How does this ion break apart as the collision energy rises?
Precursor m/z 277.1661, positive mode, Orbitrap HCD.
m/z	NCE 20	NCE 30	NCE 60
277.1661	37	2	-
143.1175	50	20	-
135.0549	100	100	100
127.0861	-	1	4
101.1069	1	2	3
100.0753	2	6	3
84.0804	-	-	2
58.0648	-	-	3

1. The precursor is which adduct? [M+H]+
2. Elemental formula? C14H20N4O2
3. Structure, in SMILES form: CC(=O)N1CCCN(C(=O)Nc2ccncc2C)CC1
